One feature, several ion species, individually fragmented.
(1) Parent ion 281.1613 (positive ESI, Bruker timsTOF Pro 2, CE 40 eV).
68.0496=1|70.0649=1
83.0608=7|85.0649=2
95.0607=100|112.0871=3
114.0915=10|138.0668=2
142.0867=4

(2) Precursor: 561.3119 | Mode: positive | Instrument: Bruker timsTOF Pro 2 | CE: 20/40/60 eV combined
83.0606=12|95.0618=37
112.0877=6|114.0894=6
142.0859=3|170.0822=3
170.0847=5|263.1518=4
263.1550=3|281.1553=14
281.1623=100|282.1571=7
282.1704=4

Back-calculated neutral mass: 280.1540 from 281.1613 as [M+H]+; 280.1523 from 561.3119 as [2M+H]+.
formula	C13H20N4O3
fragments	from the [M+H]+ precursor, 142.0867 C7H12NO2+, 114.0915 C6H12NO+, 112.0871 C5H10N3+, 95.0607 C5H7N2+, 83.0608 C4H7N2+
smiles	Cn1cncc1CNC(=O)CN1CCCCC(O)C1=O
